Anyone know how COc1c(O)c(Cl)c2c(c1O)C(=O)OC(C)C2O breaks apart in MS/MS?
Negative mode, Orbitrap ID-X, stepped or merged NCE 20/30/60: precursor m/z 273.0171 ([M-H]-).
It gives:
65.003:17[C4HO-] 94.006:16 119.014:7[C7H3O2-] 121.029:4[C7H5O2-] 122.001:15[C6H2O3-] 133.029:4[C8H5O2-] 149.024:8[C8H5O3-] 149.996:20[C7H2O4-] 150.032:7[C8H6O3-] 178.027:6[C9H6O4-] 257.992:100 273.016:94[C11H10ClO6-]
